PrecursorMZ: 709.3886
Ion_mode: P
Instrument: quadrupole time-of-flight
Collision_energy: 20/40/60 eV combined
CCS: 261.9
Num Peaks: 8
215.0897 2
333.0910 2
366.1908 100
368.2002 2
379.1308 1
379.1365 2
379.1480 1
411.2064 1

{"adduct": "[2M+Na]+", "formula": "C18H25N5O2", "fragments": "366.1908 C18H25N5NaO2+", "groups": "urea, benzene ring", "name": "3-{2-ethyl-5H,6H,7H,8H-[1,2,4]triazolo[1,5-a]pyridin-8-yl}-1-[2-(2-methylphenoxy)ethyl]urea", "smiles": "CCc1nc2n(n1)CCCC2NC(=O)NCCOc1ccccc1C"}
